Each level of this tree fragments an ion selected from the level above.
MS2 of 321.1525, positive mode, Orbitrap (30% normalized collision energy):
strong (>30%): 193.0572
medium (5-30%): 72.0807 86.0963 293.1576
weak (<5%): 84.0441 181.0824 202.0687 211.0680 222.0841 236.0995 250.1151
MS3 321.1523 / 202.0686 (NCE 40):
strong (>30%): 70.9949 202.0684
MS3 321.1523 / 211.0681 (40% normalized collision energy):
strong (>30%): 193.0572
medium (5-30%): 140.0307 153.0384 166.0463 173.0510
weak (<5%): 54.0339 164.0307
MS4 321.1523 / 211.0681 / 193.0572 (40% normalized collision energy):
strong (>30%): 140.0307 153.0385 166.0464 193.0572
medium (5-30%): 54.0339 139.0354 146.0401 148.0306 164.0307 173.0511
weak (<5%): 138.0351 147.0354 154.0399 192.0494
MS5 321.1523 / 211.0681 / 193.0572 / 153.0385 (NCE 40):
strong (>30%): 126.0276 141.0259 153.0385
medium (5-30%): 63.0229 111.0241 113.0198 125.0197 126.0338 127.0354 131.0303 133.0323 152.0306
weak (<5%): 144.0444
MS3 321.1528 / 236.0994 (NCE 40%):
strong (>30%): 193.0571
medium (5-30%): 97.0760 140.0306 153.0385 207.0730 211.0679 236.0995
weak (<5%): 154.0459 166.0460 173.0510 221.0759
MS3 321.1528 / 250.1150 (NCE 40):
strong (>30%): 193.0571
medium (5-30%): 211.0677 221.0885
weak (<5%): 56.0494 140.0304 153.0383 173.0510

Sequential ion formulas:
C16H19F2N4O+, minus C4H7NO gives C12H12F2N3+
C16H19F2N4O+, minus C3H5NO gives C13H14F2N3+
ADDUCT: [M+H]+
FORMULA: C16H18F2N4O
SMILES: CC1CN(Cc2ccn(-c3c(F)cccc3F)n2)CC(=O)N1C
